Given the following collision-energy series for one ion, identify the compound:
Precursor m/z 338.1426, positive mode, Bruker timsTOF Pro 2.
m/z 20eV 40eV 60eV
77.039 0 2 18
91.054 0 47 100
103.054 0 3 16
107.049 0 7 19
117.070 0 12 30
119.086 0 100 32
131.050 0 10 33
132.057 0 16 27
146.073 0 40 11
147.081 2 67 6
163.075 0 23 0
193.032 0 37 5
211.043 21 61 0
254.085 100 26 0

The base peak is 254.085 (C12H16NO3S+) when the collision energy is low and 91.054 (C7H7+) when it is high.
Question: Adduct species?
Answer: [M+H]+
Question: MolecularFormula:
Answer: C17H23NO4S
Question: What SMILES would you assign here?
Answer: CC1(C)Cc2cccc(S(=O)(=O)N3CCOCC34CCC4)c2O1
